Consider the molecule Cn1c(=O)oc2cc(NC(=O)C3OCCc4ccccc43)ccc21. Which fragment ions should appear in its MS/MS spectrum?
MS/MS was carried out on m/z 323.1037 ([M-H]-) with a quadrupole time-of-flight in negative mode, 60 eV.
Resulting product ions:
m=148.0285 h=1.00 "C7H4N2O2-"
m=120.0330 h=0.19 "C6H4N2O-"
m=119.0250 h=0.09 "C6H3N2O-"
m=115.0552 h=0.02 "C9H7-"
m=175.0151 h=0.02 "C8H3N2O3-"
Ion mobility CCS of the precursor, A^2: 180.0
